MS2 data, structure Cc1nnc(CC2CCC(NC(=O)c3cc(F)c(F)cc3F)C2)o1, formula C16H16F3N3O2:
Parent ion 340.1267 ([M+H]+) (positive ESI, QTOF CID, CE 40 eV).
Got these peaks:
ions:
  67.0547: 2  # C5H7+
  99.0558: 44  # C4H7N2O+
  123.0921: 2  # C7H11N2+
  131.0108: 6  # C6H2F3+
  159.0056: 100  # C7H2F3O+
  165.1029: 48
  176.0323: 11  # C7H5F3NO+
